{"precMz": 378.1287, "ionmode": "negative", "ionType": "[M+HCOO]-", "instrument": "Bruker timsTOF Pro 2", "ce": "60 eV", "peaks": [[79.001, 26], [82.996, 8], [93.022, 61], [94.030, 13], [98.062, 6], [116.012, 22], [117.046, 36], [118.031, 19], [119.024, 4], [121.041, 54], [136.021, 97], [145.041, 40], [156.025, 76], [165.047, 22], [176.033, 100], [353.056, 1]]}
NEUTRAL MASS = 333.1300
PRECURSOR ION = C15H19F3N3O5-
FORMULA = C14H18F3N3O3
GROUPS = alcohol, urea, pyridine, trifluoromethyl
SMILES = c1cc(CNC(=O)NC2CC(CO)C2)cc(OCC(F)(F)F)n1
